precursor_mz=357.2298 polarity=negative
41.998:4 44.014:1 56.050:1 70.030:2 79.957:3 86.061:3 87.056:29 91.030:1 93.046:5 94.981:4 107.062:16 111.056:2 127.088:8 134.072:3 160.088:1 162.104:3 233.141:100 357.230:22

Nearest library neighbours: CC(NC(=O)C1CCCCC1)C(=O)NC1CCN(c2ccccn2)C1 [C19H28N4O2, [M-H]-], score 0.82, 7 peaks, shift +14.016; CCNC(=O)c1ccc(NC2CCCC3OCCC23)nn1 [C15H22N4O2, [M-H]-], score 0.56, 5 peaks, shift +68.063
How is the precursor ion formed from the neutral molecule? [M-H]-
Anyone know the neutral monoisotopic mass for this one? 358.2369
Candidate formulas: C20H30N4O2 (+0.6 ppm), C10H28F2N10O2 (+1.7 ppm), C20H38OS2 (+1.9 ppm), C15H33F3N4S (-2.0 ppm); 16 CHNOPSFCl formulas within 5 ppm
Which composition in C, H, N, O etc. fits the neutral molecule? C20H30N4O2
Identify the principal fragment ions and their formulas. 233.141 C12H17N4O-, 162.104 C9H12N3-, 127.088 C6H11N2O-, 107.062 C6H7N2-, 93.046 C5H5N2-, 87.056 C3H7N2O-, 41.998 CNO-
Top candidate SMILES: CC(NC(=O)CC1CCCCC1)C(=O)NC1CCN(c2ccccn2)C1
Instrument: Orbitrap ID-X, MSn scans merged into one pseudo-MS2
Which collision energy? stepped or merged NCE 20/30/40/60
